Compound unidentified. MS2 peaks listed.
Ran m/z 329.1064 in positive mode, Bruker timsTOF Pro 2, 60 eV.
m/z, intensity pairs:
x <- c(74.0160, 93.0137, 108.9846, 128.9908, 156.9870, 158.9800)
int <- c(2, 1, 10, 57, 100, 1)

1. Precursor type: [M+H]+
2. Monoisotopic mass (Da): 328.0990
3. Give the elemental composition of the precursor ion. C15H19ClFN2O3+
4. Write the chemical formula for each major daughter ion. 156.9870 C7H3ClFO+; 128.9908 C6H3ClF+
5. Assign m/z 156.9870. C7H3ClFO+
6. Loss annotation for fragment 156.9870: C8H16N2O2
7. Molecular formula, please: C15H18ClFN2O3
8. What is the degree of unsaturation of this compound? 7
9. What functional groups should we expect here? carboxylic acid, amide, tertiary amine, benzene ring, piperazine, aryl fluoride, aryl chloride
10. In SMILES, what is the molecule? O=C(O)CCCN1CCN(C(=O)c2ccc(Cl)cc2F)CC1
